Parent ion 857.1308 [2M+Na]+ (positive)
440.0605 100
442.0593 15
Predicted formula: C20H19NO5S2
Which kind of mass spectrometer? Bruker timsTOF Pro 2
CE: 40 eV
CCS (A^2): 279.9
